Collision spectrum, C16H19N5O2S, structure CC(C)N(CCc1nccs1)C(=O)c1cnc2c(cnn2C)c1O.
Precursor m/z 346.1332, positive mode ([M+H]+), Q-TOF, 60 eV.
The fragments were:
92.0370	13
93.0455	14
100.0219	100
108.0557	9
112.0217	35
120.0565	21
148.0505	18
176.0461	92
